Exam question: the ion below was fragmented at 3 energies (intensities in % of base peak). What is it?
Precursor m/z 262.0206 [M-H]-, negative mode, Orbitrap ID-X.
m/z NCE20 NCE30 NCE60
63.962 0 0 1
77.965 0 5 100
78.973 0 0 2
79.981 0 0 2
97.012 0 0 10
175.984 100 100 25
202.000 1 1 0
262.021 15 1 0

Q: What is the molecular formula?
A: C9H13NO4S2
Q: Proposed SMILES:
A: Cc1ccsc1S(=O)(=O)NC(C)CC(=O)O
